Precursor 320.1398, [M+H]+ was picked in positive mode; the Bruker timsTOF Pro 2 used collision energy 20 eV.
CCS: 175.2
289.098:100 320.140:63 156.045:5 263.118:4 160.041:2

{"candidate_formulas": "C19H17N3O2 (+1.4 ppm), C11H18F5N3O2 (+1.9 ppm), C15H23ClFNO3 (-7.9 ppm), C11H24ClF2N3OS (+8.9 ppm); 43 CHNOPSFCl formulas within 10 ppm", "formula": "C19H17N3O2", "groups": "amide, benzene ring, pyridine", "smiles": "CNC(=O)c1cccc(NC(=O)c2ccc3ncccc3c2)c1C"}
